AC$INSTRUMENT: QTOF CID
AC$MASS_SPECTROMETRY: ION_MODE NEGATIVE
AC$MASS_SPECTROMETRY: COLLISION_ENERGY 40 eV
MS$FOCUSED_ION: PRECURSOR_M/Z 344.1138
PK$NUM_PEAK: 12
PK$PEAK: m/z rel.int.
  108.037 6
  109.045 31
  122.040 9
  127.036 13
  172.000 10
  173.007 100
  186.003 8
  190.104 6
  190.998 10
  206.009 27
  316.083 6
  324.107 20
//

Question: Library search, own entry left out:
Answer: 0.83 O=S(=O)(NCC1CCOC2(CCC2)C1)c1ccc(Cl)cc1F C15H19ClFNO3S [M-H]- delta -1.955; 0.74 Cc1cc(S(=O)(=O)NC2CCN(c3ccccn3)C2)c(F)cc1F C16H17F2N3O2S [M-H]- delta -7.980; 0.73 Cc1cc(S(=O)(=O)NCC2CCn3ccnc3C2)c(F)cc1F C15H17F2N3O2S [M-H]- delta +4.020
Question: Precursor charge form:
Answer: [M-H]-
Question: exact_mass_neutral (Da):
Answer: 345.1210
Question: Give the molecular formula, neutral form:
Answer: C16H21F2NO3S
Question: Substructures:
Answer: sulfonamide; benzene ring; aryl fluoride
Question: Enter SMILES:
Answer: Cc1cc(S(=O)(=O)NCC2CCOC3(CCC3)C2)c(F)cc1F
Question: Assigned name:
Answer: 2,4-difluoro-5-methyl-N-({5-oxaspiro[3.5]nonan-8-yl}methyl)benzene-1-sulfonamide
